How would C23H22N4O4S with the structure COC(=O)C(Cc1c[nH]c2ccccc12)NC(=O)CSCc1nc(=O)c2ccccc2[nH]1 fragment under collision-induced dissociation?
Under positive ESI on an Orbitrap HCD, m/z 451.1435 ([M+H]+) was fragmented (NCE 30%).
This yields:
Large (above 30% of base peak): m/z 161.0708,191.0272,202.0862,229.0971,233.0378
Medium (5-30%): m/z 159.0915,201.1021,205.0428,219.1128,225.0660,257.0916,451.1436
